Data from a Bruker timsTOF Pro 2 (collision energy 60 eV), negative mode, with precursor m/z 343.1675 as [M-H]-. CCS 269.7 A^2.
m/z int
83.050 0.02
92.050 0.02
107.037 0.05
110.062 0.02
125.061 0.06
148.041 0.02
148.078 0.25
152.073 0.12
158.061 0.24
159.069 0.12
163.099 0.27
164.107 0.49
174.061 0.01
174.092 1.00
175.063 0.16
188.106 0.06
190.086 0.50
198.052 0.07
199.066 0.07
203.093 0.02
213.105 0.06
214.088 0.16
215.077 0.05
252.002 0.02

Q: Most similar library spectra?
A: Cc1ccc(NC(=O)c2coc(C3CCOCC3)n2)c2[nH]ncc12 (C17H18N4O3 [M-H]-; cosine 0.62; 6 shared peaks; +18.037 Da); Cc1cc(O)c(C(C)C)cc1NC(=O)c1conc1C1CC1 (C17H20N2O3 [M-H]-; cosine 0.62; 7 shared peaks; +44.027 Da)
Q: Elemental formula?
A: C19H24N2O4
Q: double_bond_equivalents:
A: 9
Q: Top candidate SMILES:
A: CC(C)(C)c1cccc(NC(=O)c2coc(C3CCOCC3)n2)c1O
